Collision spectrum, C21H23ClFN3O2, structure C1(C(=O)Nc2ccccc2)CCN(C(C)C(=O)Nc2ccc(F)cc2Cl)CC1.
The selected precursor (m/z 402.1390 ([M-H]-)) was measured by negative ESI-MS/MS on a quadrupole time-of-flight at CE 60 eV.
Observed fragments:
abundant: 92.0508 [C6H6N-] 144.0026 [C6H4ClFN-]
less abundant: 108.0247 [C6H3FN-] 229.1339 [C14H17N2O-]
low abundance: 174.0922 [C11H12NO-]
